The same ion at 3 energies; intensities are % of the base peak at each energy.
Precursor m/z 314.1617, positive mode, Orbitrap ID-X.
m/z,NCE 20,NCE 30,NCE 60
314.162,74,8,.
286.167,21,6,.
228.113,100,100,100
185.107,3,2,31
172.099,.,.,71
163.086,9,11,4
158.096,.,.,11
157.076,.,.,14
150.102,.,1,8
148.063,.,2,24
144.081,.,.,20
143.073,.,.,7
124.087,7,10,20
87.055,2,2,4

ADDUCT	[M+H]+
FRAGMENTS	286.167 C15H20N5O+, 228.113 C13H14N3O+, 185.107 C12H13N2+, 172.099 C11H12N2+, 163.086 C9H11N2O+, 157.076 C10H9N2+
FORMULA	C16H19N5O2
SMILES	Cn1nccc1-c1ccc(CCNC(=O)N2CCNC2=O)cc1
